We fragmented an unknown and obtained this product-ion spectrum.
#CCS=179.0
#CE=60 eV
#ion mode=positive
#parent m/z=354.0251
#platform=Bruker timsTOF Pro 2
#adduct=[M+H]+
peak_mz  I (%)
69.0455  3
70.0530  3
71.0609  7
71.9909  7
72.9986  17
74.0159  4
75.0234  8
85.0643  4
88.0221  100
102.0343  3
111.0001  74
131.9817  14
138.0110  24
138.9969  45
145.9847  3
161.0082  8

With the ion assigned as [M+H]+, the free molecule has mass 354.0251 - 1.0073 = 353.0178.
We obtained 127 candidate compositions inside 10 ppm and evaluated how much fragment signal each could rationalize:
C10H7N7O6S -0.1 ppm, 100%
C13H12ClN5OS2 +1.8 ppm, 100%
C8H7ClF3N9S -2.1 ppm, 100%
Fragment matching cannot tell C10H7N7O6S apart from C13H12ClN5OS2; the correct formula is C13H12ClN5OS2 (+1.8 ppm, RDBE 10).
So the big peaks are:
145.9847 C3H4N3S2+, loss of C10H9ClN2O
131.9817 C3H4N2S2+, loss of C10H9ClN3O
111.0001 C6H4Cl+, loss of C7H9N5OS2
75.0234 C6H3+, loss of C7H10ClN5OS2
74.0159 C6H2+, loss of C7H11ClN5OS2
Which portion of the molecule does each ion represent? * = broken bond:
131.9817 *CSc1nnc(*)s1
111.0001 *c1ccc(Cl)cc1
75.0234 *c1ccc(*)cc1
74.0159 *c1ccc(*)cc1
Verdict: n1oc(-c2ccc(Cl)cc2)nc1CSc1nnc(N(C)C)s1 (formula C13H12ClN5OS2).
Closely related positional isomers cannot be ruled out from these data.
